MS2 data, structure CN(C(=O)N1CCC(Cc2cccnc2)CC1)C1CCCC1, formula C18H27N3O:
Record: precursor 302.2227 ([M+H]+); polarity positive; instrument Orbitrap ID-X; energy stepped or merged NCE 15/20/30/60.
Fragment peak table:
[58.029,0.12] "C2H4NO+";[69.070,0.11] "C5H9+";[92.049,0.42] "C6H6N+";[126.091,0.17] "C7H12NO+";[203.118,1.00] "C12H15N2O+";[302.223,0.13] "C18H28N3O+"
